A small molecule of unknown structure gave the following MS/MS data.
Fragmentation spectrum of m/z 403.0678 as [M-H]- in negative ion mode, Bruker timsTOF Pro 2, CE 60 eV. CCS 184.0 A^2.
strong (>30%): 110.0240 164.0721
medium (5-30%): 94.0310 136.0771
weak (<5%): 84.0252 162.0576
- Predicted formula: C19H21BrN2O3
- Identify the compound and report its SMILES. COC(=O)C(Cc1c[nH]c2ccc(Br)cc12)NC(=O)C1CC=CCC1
